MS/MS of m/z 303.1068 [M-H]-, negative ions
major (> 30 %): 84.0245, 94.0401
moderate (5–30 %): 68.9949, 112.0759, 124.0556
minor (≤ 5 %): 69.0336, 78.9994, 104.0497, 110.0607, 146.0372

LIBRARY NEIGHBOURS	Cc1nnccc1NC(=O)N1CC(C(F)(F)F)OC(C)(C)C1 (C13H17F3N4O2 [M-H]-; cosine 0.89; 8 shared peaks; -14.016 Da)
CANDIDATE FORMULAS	C12H15F3N4O2 (-2.1 ppm), C10H23ClFN2O3P (+7.2 ppm), C12H24ClF2O2P (-9.8 ppm); 44 CHNOPSFCl formulas within 10 ppm
FORMULA	C12H15F3N4O2
FRAGMENTS	112.0759 C6H10NO-; 94.0401 C4H4N3-; 69.0336 C4H5O-; 68.9949 CF3-
SMILES	c1cc(NC(=O)N2CC(C(F)(F)F)OC(C)(C)C2)cnn1
INSTRUMENT	Bruker timsTOF Pro 2
COLLISION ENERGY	60 eV
CCS	166.0
